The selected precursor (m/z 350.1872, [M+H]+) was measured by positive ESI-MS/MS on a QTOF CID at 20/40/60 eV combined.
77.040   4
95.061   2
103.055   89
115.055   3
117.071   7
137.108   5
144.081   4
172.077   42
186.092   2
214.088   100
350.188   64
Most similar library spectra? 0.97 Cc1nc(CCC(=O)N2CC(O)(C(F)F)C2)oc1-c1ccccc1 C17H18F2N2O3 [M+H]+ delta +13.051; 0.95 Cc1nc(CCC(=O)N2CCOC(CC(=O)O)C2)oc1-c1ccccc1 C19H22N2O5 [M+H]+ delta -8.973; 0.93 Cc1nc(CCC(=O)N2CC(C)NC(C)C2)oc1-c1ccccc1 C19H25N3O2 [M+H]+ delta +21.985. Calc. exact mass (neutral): 349.1790. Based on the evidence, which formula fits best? C21H23N3O2. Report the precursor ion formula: C21H24N3O2+. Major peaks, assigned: 214.088 C13H12NO2+, 172.077 C11H10NO+, 144.081 C10H10N+, 137.108 C8H13N2+, 77.040 C6H5+. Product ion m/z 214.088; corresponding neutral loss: C8H12N2. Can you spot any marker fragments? 77.040 = phenyl. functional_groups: amide, benzene ring, pyridine. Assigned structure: Cc1nc(CCC(=O)N(c2cccnc2)C(C)C)oc1-c1ccccc1. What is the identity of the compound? 3-(4-methyl-5-phenyl-1,3-oxazol-2-yl)-N-(propan-2-yl)-N-(pyridin-3-yl)propanamide.
